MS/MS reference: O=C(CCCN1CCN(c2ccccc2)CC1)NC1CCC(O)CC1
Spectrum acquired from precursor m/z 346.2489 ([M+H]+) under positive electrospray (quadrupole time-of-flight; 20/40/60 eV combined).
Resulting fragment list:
79.0546  3 C6H7+, 81.0702  9 C6H9+, 86.0604  79 C4H8NO+,
112.0764  8 C6H10NO+, 160.0999  5 C10H12N2+, 184.1338  50 C10H18NO2+,
231.1499  9 C14H19N2O+, 346.2499  100 C20H32N3O2+
Collision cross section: 196.1
